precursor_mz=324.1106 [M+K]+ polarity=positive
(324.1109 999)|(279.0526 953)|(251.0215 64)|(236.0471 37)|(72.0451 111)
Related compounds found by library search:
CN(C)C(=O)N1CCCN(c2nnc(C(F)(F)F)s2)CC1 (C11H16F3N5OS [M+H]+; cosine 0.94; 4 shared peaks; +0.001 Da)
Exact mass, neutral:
285.1477
So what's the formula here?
C16H19N3O2
Formula, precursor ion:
C16H19KN3O2+
Q: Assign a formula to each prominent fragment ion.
279.0526 C14H12KN2O2+; 251.0215 C12H8KN2O2+; 72.0451 C3H6NO+
Functional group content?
lactam, tertiary amine, benzene ring, piperazine
Compound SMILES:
C1C(C)N(C)C(=O)CN1Cc1cc(-c2ccccc2)on1
Instrument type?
Bruker timsTOF Pro 2
Energy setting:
20 eV
Collision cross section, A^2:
161.7
